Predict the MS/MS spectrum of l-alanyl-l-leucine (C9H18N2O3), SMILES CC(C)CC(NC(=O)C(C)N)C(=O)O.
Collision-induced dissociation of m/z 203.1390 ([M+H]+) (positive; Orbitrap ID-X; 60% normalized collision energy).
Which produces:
- 44.0494 = 100 <C2H6N+>
- 86.0962 = 22 <C5H12N+>
